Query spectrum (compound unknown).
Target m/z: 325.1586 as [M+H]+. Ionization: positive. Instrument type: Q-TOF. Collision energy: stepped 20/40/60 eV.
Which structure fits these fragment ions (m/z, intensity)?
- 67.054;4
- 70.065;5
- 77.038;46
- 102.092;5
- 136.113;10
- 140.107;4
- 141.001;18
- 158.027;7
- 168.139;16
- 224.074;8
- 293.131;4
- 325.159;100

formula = C16H24N2O3S
groups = methoxy, tertiary amine, sulfonamide, benzene ring, pyrrolidine
smiles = COC1CCN(C2CCCC2NS(=O)(=O)c2ccccc2)C1
